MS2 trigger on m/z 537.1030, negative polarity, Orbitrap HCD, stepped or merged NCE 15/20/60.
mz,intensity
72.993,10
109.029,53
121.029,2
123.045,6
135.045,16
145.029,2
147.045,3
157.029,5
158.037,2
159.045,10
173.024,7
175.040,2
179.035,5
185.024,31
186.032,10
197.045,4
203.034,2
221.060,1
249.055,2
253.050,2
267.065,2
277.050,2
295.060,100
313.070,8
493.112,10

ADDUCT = [M-H]-
FORMULA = C27H22O12
SMILES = Oc1cc(CC(OC(=O)C2c3c(C=CC(=O)O)ccc(O)c3OC2c2ccc(O)c(O)c2)C(=O)O)ccc1O
